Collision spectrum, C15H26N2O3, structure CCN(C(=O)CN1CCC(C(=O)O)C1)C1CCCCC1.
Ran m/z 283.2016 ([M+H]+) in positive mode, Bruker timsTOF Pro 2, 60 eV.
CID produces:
Minor (<5%): 70.0659 / 83.0498 / 98.0606 | Moderate (5-30%): 82.0655 / 110.0610 | Major (>30%): 128.0716
Ion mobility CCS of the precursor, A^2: 173.0
